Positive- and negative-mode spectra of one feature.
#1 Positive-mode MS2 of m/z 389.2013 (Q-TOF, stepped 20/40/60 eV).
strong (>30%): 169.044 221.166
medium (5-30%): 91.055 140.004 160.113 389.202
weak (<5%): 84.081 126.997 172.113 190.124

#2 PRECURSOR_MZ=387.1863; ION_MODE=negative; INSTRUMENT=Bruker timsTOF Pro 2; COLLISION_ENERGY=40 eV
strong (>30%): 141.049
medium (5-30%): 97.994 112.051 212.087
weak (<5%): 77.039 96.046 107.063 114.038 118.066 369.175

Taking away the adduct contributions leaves 388.1940 from 389.2013 as [M+H]+; 388.1936 from 387.1863 as [M-H]-.
- Molecular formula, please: C20H28N4O2S
- Exercise: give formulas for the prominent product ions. from the [M+H]+ precursor, 221.166 C13H21N2O+; 169.044 C7H9N2OS+; 160.113 C11H14N+; 140.004 C5H4N2OS+; 91.055 C7H7+
- What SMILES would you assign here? CCCc1cnc(NC(=O)N(C)CC2(O)CCN(Cc3ccccc3)C2)s1
